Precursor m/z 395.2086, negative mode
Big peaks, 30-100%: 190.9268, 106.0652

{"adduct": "[M-H]-", "candidate_formulas": "C12H26F2N10O3 (+0.3 ppm), C22H28N4O3 (-0.7 ppm), C19H37FO3S2 (-2.4 ppm), C17H28F4N4O2 (+2.6 ppm), C15H34ClN6O2P (-2.7 ppm); 32 CHNOPSFCl formulas within 5 ppm", "formula": "C22H28N4O3", "instrument": "Orbitrap ID-X", "collision_energy": "NCE 15%"}
